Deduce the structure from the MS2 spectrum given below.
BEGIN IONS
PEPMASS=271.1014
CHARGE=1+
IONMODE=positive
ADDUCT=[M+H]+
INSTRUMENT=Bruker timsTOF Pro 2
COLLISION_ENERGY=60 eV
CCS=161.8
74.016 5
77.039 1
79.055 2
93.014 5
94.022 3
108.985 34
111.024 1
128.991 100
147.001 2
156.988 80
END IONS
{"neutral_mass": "270.0935", "formula": "C13H16ClFN2O", "rdbe": "6", "smiles": "CC1C(N)CCCN1C(=O)c1ccc(Cl)cc1F"}
